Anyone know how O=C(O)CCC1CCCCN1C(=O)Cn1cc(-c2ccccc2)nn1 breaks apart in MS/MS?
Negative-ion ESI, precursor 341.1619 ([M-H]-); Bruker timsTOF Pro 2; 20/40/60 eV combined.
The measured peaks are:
101.0392(0.02) 110.0972(0.04) 116.0507(0.05) 130.0664(0.03) 138.0926(0.06) 144.0567(0.04) 156.1028(0.69) 173.0717(0.03) 184.0512(0.44) 269.1657(0.11) 297.1710(0.06) 313.1547(0.03) 341.1615(1.00)
